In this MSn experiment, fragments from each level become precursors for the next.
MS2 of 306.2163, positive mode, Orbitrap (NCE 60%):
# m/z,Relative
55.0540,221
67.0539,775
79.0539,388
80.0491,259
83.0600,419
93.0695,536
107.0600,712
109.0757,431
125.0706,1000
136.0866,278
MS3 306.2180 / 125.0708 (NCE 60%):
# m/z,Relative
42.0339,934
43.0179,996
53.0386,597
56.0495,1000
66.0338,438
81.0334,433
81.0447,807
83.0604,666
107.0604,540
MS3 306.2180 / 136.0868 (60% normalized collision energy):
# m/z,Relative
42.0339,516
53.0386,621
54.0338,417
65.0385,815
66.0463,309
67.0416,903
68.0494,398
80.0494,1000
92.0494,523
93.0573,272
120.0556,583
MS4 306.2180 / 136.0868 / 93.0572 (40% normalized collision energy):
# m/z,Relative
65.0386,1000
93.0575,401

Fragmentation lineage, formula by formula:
C17H28N3O2+, minus C11H19NO gives C6H9N2O+
C17H28N3O2+, minus C10H18O2 gives C7H10N3+, minus CH3N2 gives C6H7N+
Ion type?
[M+H]+
What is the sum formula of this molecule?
C17H27N3O2
Elucidated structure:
Cn1nccc1C1(O)CN(C(=O)CCCC2CCCCC2)C1
